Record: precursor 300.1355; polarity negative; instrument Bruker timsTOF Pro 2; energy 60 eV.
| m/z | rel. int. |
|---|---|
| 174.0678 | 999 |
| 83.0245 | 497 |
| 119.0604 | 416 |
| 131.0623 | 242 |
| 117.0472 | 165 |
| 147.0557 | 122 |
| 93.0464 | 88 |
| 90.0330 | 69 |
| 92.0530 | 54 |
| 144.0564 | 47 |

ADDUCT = [M-H]-
FORMULA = C16H19N3O3
SMILES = O=C(CC1(O)CCCC1)Nc1cccc(-n2cc[nH]c2=O)c1
